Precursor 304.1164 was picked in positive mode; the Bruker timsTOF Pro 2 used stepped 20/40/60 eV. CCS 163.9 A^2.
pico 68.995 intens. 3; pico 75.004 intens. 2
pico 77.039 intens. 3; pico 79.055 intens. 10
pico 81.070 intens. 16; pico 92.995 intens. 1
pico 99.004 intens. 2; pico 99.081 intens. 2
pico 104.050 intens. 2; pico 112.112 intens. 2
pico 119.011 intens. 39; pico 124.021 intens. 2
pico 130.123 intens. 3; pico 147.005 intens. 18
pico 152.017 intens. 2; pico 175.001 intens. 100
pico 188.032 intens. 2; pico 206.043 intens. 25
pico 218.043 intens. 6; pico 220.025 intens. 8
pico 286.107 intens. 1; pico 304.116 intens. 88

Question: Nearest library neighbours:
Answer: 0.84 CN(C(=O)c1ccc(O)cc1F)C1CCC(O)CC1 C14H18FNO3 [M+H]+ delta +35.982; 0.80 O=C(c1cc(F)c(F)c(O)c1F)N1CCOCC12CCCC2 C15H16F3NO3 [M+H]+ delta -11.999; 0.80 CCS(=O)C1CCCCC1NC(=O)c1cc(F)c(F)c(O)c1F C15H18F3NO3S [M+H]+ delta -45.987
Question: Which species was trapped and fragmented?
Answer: [M+H]+
Question: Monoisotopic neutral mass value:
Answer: 303.1082
Question: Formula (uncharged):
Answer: C14H16F3NO3
Question: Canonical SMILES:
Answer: CN(CC1CCCCO1)C(=O)c1cc(F)c(F)c(O)c1F
